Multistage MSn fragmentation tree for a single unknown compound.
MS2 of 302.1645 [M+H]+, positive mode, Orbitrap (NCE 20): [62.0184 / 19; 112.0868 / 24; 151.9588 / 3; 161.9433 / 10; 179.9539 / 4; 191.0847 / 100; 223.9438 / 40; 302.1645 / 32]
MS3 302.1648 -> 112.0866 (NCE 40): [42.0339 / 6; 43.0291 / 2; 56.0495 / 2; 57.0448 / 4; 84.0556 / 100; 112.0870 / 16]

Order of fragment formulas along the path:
C12H24N5O2S+ -(C7H14N2O2S)-> C5H10N3+
- Based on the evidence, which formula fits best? C12H23N5O2S
- Tentative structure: CCn1c(C)nnc1CN1CCCCC1CS(N)(=O)=O
